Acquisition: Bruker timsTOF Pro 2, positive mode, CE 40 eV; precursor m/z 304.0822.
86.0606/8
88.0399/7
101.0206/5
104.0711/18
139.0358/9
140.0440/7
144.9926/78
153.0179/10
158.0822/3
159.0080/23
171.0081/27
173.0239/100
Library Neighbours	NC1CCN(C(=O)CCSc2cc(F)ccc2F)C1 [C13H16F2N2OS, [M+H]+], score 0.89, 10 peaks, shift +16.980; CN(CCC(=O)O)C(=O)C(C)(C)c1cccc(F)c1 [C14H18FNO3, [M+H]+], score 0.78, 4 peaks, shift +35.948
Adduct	[M+H]+
Neutral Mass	303.0741
Formula	C13H15F2NO3S
Smiles	CN(CCC(=O)O)C(=O)CCSc1cc(F)ccc1F
Name	3-{3-[(2,5-difluorophenyl)sulfanyl]-N-methylpropanamido}propanoic acid
